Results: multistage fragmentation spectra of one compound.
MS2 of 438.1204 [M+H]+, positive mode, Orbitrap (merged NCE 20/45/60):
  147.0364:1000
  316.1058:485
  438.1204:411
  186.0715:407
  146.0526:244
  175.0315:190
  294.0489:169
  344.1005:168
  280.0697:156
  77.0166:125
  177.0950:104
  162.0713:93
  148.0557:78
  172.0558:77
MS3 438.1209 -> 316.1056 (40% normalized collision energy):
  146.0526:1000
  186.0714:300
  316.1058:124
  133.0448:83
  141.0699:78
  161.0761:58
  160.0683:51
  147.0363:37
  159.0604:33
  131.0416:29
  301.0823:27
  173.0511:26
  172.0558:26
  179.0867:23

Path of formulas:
C19H19F3N5O2S+ -(C2H6N2O2S)-> C17H13F3N3+
formula	C19H18F3N5O2S
smiles	CC1OCC2(c3cc(NC(=O)c4cnc(C(F)F)cn4)ccc3F)N=C(N)SCC12
name	Elenbecestat
